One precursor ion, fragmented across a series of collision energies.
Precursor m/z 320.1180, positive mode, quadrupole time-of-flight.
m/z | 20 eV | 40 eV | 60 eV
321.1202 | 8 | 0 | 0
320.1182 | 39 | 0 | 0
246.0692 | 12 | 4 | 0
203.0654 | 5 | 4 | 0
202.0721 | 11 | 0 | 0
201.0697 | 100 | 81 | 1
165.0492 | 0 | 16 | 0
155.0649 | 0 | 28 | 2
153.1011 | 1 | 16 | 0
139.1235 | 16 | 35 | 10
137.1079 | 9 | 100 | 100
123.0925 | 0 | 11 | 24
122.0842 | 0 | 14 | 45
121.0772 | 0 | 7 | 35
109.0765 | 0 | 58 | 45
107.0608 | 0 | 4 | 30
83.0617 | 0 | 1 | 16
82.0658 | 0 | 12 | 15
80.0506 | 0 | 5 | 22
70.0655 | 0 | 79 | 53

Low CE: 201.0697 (C8H13N2O2S+) most intense. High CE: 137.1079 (C8H13N2+) most intense.
Which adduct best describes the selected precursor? [M+H]+
What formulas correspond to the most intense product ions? 201.0697 C8H13N2O2S+; 165.0492 C8H9N2S+; 155.0649 C7H11N2S+; 139.1235 C8H15N2+; 137.1079 C8H13N2+; 123.0925 C7H11N2+; 122.0842 C7H10N2+; 121.0772 C7H9N2+
Formula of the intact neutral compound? C14H17N5O2S
Structure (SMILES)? Cn1nc(CC)c(S(=O)(=O)Nc2cc(C#N)ccn2)c1CC
